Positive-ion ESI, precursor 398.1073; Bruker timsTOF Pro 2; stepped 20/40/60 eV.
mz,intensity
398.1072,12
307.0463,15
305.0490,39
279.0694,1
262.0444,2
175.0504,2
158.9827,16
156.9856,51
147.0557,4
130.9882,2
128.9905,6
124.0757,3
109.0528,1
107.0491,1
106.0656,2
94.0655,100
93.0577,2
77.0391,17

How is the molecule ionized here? [M+H]+. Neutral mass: 397.0993. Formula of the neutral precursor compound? C21H17ClFN3O2. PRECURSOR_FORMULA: C21H18ClFN3O2+. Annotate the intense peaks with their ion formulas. 305.0490 C15H11ClFN2O2+; 156.9856 C7H3ClFO+; 128.9905 C6H3ClF+; 94.0655 C6H8N+; 77.0391 C6H5+. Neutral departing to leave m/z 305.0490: C6H7N. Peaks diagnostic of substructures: 77.0391 = phenyl. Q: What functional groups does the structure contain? amide, urea, benzene ring, aryl fluoride, aryl chloride. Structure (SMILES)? Cc1ccc(NC(=O)Nc2ccccc2)cc1NC(=O)c1ccc(F)cc1Cl.
